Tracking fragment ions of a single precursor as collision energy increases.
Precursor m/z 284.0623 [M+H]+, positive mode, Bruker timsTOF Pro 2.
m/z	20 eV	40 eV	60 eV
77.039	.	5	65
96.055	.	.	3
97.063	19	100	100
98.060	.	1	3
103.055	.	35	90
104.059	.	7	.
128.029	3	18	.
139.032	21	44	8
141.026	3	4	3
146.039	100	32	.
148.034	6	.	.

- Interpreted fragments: 146.039 C4H8N3OS+; 103.055 C8H7+; 77.039 C6H5+
- Molecular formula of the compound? C12H14ClN3OS
- Resolved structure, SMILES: CC(c1ccc(Cl)cc1)S(=O)Cc1nncn1C
